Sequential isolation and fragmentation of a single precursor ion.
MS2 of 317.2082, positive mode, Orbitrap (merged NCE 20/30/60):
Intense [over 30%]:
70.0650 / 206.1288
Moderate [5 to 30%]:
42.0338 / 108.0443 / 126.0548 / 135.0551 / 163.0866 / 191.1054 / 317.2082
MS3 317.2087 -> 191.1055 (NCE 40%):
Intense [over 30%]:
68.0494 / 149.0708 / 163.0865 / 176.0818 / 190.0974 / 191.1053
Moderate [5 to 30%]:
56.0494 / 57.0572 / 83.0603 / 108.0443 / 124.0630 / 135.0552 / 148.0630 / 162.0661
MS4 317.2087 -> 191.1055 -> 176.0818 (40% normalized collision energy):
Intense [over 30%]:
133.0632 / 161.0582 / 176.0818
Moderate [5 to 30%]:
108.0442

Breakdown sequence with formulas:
C16H25N6O+ -(C6H12N3)-> C10H13N3O+ -(CH3)-> C9H10N3O+
Adduct: [M+H]+
Formula: C16H24N6O
Smiles: CCn1c(C)nnc1CN1CCN(c2cncc(OC)c2)CC1
